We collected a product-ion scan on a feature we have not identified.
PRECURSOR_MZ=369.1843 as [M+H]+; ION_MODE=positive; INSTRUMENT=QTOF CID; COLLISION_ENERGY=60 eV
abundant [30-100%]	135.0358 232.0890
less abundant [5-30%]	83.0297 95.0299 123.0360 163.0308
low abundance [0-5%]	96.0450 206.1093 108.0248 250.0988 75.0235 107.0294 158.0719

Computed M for [M+H]+: 369.1843 - 1.0073 = 368.1770
Exam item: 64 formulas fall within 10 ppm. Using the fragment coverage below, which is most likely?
C16H22F2N6O2 -0.6 ppm, 99%
C17H26FN4O2P -1.9 ppm, 99%
C19H21FN6O +2.5 ppm, 100%
C16H22F2N6O2 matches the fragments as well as C19H21FN6O; still, the formula is C19H21FN6O (+2.5 ppm, RDBE 12).
Candidate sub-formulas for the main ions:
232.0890 C12H11FN3O+, loss of C7H11N3
96.0450 C5H6NO+, loss of C14H16FN5
95.0299 C6H4F+, loss of C13H18N6O
Structural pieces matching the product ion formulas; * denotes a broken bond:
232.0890 *C(=O)c1nc(CCC)n(-c2ccccc2F)n1
96.0450 *C(=O)N1CCC(*)C1
95.0299 *c1ccccc1F
Taken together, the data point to CCCc1nc(C(=O)N2CCC(n3cccn3)C2)nn1-c1ccccc1F (C19H21FN6O).
